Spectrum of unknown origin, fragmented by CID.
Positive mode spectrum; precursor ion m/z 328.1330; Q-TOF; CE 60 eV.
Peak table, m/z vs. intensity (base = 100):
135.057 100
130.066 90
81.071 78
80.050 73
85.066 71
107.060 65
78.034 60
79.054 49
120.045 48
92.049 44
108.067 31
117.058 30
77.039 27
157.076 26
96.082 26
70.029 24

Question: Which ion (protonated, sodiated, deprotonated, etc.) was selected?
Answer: [M+H]+
Question: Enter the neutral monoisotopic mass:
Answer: 327.1253
Question: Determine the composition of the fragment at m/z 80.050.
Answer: C5H6N+
Question: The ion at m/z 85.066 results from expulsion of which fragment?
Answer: C9H13N3O3S
Question: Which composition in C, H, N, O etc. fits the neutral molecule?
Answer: C14H21N3O4S
Question: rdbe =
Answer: 6
Question: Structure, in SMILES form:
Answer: CNS(=O)(=O)c1ccc(C(=O)NC(C)C(OC)C2CC2)cn1
